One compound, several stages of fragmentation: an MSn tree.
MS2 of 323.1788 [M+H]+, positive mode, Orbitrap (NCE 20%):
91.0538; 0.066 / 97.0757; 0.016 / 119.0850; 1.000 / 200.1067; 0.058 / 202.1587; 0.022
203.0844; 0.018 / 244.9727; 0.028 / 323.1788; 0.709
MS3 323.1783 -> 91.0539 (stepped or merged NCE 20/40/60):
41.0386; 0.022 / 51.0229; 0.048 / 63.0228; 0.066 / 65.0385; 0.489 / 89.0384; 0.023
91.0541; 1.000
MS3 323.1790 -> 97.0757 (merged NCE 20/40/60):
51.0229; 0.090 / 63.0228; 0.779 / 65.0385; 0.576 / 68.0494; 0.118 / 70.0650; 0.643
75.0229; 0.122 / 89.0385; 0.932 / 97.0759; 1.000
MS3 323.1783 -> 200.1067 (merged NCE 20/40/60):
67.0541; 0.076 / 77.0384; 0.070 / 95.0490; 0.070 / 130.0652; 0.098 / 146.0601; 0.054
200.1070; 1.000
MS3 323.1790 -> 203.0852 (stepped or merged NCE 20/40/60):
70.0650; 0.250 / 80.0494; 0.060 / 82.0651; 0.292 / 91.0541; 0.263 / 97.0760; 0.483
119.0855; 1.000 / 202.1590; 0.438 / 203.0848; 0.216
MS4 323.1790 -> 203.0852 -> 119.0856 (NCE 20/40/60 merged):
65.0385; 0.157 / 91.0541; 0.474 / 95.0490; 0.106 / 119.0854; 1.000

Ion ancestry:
C17H27N2O2S+ -(C10H20N2O2S)-> C7H7+
C17H27N2O2S+ -(C12H18O2S)-> C5H9N2+
C17H27N2O2S+ -(C9H12)-> C8H15N2O2S+
Formula	C17H26N2O2S
Smiles	Cc1ccc(C)c(CN2CCCC(NS(=O)(=O)C3CC3)C2)c1
